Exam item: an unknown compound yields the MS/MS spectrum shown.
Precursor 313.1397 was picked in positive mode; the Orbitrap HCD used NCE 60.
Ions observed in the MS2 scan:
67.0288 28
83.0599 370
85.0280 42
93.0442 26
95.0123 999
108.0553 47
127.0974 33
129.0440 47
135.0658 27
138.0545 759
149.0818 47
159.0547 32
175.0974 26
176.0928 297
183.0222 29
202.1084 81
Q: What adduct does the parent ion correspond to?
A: [M+H]+
Q: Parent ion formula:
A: C15H17N6O2+
Q: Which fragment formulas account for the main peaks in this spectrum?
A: 202.1084 C10H12N5+; 176.0928 C8H10N5+; 149.0818 C7H9N4+; 138.0545 C7H8NO2+; 108.0553 C5H6N3+; 95.0123 C5H3O2+; 83.0599 C4H7N2+
Q: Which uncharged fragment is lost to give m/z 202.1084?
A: C5H5NO2
Q: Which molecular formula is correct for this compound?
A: C15H16N6O2
Q: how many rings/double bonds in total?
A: 11
Q: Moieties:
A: amide, aniline nitrogen, furan, imidazole, pyrimidine
Q: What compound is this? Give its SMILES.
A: c1cn(-c2cc(NCCNC(=O)c3ccco3)ncn2)c(C)n1
